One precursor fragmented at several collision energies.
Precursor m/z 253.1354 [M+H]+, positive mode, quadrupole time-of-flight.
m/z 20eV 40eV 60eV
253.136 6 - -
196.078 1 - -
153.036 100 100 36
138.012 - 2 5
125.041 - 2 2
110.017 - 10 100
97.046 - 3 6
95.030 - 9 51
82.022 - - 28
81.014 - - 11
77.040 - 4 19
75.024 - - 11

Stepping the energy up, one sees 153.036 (C8H6FO2+) lose its lead to 110.017 (C6H3FO+).
Question: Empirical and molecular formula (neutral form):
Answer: C13H17FN2O2
Question: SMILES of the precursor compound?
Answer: c1c(OC)ccc(C(=O)N2CCNC(C)C2)c1F
Question: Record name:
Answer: 1-(2-fluoro-4-methoxybenzoyl)-3-methylpiperazine
